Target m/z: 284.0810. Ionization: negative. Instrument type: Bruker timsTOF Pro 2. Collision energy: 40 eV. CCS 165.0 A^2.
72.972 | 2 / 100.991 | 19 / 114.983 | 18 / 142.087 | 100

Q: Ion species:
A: [M-H]-
Q: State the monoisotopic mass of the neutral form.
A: 285.0880
Q: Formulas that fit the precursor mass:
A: C7H13F2N5O5 (-0.7 ppm), C12H16ClN3O3 (+0.9 ppm), C11H21Cl2NO3 (-5.5 ppm), C12H16ClF4N (-8.6 ppm); 29 CHNOPSFCl formulas within 10 ppm
Q: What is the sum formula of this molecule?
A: C12H16ClN3O3
Q: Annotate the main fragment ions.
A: 142.087 C7H12NO2-; 100.991 C3H2ClN2-
Q: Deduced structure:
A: CC1(C)CCN(C(=O)Cn2cc(Cl)cn2)C1C(=O)O
Q: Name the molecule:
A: 1-[2-(4-chloro-1H-pyrazol-1-yl)acetyl]-3,3-dimethylpyrrolidine-2-carboxylic acid
